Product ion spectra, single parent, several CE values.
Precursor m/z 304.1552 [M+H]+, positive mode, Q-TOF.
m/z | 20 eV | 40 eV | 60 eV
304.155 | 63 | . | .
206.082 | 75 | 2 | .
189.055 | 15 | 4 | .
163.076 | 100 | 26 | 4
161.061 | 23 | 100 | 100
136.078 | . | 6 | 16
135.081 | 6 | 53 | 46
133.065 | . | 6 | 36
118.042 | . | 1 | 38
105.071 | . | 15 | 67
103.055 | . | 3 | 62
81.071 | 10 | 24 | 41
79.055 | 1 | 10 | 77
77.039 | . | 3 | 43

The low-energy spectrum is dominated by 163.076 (C10H11O2+), the high-energy spectrum by 161.061 (C10H9O2+).
Top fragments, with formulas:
206.082 C11H12NO3+; 189.055 C11H9O3+; 163.076 C10H11O2+; 161.061 C10H9O2+; 136.078 C8H10NO+; 135.081 C9H11O+; 133.065 C9H9O+; 118.042 C8H6O+
Composition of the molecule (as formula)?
C17H21NO4
Any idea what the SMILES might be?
COc1ccc2c(CC(=O)NC3CCC(O)CC3)coc2c1
